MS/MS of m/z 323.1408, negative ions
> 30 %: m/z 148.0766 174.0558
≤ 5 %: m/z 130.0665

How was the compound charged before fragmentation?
[M-H]-
Best-fit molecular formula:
C19H20N2O3
Molecular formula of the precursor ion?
C19H19N2O3-
Identify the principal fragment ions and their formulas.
174.0558 C10H8NO2-; 148.0766 C9H10NO-
Give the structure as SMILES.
Cc1ccccc1C(=O)NCC(=O)N1CCCc2cccc(O)c21
Instrument:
Bruker timsTOF Pro 2
CE:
20 eV
CCS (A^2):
180.6
